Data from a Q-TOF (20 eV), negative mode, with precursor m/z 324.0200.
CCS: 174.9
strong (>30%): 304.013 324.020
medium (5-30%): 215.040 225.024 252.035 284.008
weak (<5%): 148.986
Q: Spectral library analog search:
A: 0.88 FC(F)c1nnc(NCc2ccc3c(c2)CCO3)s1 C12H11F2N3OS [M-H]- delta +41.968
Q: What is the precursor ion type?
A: [M-H]-
Q: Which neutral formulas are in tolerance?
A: C12H9F2N5S2 (+1.6 ppm), C14H5ClFN7 (-1.9 ppm), C16H5F2N3O3 (-8.1 ppm); 93 CHNOPSFCl formulas within 10 ppm
Q: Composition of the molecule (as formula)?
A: C12H9F2N5S2
Q: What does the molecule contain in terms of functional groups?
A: pyridine; thiazole
Q: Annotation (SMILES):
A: FC(F)c1nnc(NCc2csc(-c3ccccn3)n2)s1
